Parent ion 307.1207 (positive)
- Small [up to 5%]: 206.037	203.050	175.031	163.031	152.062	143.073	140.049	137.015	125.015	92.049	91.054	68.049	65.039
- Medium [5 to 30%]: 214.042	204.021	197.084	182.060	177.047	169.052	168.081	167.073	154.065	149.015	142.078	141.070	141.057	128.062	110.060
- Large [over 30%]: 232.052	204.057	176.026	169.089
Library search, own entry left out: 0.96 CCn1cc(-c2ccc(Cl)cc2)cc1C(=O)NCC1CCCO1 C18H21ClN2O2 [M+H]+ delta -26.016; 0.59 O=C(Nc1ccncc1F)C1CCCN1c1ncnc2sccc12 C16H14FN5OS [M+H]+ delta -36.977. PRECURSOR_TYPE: [M+H]+. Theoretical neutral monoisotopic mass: 306.1135. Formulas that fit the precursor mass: C16H19ClN2O2 (-0.3 ppm), C14H15FN4O3 (+2.0 ppm), C13H20ClFN2O3 (-4.0 ppm); 21 CHNOPSFCl formulas within 5 ppm. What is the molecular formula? C16H19ClN2O2. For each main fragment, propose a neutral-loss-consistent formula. 232.052 C13H11ClNO+, 204.057 C12H11ClN+, 176.026 C10H7ClN+, 169.089 C12H11N+, 168.081 C12H10N+. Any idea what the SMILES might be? CCn1cc(-c2ccc(Cl)cc2)cc1C(=O)NCCOC. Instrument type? Orbitrap ID-X. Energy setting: NCE 60%.
